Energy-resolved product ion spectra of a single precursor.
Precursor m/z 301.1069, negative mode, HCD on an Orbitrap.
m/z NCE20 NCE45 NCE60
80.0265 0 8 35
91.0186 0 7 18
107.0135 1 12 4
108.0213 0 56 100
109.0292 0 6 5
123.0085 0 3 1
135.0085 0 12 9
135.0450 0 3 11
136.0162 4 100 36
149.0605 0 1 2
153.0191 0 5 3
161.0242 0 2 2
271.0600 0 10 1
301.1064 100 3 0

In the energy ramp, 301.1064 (C17H17O5-) starts as the base peak and 108.0213 (C6H4O2-) ends as it.
Adduct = [M-H]-
Fragments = 136.0162 C7H4O3-, 135.0450 C8H7O2-, 135.0085 C7H3O3-, 108.0213 C6H4O2-, 107.0135 C6H3O2-, 91.0186 C6H3O-, 80.0265 C5H4O-
Formula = C17H18O5
Smiles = COc1cc(OC)cc(C(C)C(=O)c2ccc(O)cc2O)c1
